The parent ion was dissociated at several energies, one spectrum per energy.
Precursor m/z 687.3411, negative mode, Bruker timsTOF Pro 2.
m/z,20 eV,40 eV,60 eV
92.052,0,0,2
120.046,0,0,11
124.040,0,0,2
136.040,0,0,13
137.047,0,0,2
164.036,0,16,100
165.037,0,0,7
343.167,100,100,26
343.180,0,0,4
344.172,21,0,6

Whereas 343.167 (C19H23N2O4-) is the most intense fragment under gentle conditions, 164.036 (C8H6NO3-) prevails under harsh ones.
1. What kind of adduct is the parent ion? [2M-H]-
2. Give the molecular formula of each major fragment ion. 343.167 C19H23N2O4-, 164.036 C8H6NO3-, 136.040 C7H6NO2-, 120.046 C7H6NO-
3. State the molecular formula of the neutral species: C19H24N2O4
4. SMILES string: COc1c(C)cc(CN(C)C(=O)Cn2c(C)cc(O)cc2=O)cc1C
